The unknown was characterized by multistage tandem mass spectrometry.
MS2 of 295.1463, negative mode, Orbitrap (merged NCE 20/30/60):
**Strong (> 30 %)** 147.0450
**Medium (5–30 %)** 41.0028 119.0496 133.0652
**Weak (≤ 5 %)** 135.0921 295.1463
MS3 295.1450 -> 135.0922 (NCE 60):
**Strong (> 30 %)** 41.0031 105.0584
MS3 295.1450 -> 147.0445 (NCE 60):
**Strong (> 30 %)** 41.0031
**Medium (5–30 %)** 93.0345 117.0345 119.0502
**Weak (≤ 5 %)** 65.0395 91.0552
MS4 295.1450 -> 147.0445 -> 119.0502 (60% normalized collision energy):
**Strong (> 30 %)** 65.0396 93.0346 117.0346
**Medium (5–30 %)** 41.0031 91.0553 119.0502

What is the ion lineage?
C18H19N2O2- -(C10H8O2)-> C8H11N2-
C18H19N2O2- -(C9H12N2)-> C9H7O2- -(CO)-> C8H7O-
Q: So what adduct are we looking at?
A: [M-H]-
Q: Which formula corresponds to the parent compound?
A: C18H20N2O2
Q: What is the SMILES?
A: c1(NC(=O)C2COc3ccccc3C2)cccc(CNC)c1
Q: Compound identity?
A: N-{3-[(methylamino)methyl]phenyl}-3,4-dihydro-2H-1-benzopyran-3-carboxamide
